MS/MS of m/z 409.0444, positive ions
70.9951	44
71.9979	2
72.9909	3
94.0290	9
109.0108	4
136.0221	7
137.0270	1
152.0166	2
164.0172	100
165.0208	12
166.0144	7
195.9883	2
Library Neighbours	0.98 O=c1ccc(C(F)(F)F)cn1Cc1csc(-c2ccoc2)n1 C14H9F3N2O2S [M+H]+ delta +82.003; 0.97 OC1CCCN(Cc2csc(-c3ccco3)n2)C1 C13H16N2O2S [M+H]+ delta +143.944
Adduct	[M+H]+
Candidate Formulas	C18H17ClN2O3S2 (+0.5 ppm), C13H15ClFN4O6P (-7.5 ppm), C15H12ClF3N2O6 (+8.6 ppm), C15H13ClN6O4S (-8.9 ppm); 281 CHNOPSFCl formulas within 10 ppm
Formula	C18H17ClN2O3S2
Fragments	164.0172 C8H6NOS+; 136.0221 C7H6NS+; 70.9951 C3H3S+
Smiles	COc1ccc(NC(=O)C(C)SCc2csc(-c3ccco3)n2)cc1Cl
Instrument	Bruker timsTOF Pro 2
Collision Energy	60 eV
Ccs	188.0
